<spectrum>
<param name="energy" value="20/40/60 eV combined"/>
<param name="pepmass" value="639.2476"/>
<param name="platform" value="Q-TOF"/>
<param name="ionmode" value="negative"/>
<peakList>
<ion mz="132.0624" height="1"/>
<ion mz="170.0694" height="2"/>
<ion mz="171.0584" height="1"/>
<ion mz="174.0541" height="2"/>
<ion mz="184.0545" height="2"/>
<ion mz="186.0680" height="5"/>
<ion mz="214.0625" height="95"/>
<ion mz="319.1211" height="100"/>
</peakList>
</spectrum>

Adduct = [2M-H]-
Formula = C18H16N4O2
Name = N-(2H-indazol-6-yl)-5-oxo-1-phenylpyrrolidine-3-carboxamide
Smiles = O=C(Nc1ccc2c[nH]nc2c1)C1CC(=O)N(c2ccccc2)C1
